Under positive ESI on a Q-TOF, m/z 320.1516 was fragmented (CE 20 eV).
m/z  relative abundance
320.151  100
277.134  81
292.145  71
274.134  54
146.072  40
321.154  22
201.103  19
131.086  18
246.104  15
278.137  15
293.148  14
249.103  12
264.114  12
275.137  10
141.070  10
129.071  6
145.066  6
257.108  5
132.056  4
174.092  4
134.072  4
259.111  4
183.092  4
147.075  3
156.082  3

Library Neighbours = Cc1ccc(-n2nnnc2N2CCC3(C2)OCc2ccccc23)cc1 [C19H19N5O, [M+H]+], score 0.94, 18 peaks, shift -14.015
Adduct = [M+H]+
Formula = C18H17N5O
Rdbe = 13
Smiles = c1ccccc1-n1nnnc1N1CCC2(C1)OCc1ccccc12
Name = 1'-(1-phenyl-1H-1,2,3,4-tetrazol-5-yl)-3H-spiro[2-benzofuran-1,3'-pyrrolidine]
